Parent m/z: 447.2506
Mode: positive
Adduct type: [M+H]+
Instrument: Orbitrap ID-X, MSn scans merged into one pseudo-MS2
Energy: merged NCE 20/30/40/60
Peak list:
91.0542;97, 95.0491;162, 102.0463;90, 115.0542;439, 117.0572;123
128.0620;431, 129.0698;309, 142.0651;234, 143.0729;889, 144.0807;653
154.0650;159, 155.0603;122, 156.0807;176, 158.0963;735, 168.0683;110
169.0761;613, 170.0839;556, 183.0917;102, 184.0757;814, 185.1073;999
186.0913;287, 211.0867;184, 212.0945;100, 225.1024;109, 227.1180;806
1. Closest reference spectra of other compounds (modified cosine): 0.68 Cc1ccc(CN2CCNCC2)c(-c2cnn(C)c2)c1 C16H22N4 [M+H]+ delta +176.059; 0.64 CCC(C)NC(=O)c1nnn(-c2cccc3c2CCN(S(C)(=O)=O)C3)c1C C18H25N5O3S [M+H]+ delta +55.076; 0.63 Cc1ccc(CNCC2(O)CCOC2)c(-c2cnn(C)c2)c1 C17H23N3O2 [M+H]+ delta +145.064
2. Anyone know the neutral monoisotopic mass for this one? 446.2430
3. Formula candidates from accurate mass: C20H41F2O4PS (+0.4 ppm), C25H30N6O2 (+0.7 ppm), C22H34ClF3N4 (+2.0 ppm), C16H36ClFN6O5 (+3.0 ppm), C14H32F2N8O6 (+4.6 ppm); 62 CHNOPSFCl formulas within 5 ppm
4. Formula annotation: C25H30N6O2
5. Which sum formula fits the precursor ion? C25H31N6O2+
6. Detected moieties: amide; tertiary amine; benzene ring
7. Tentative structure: Cc1cc(C(=O)NC(C)C)ccc1NC(=O)c1nnn(-c2cccc3c2CCN(C)C3)c1C
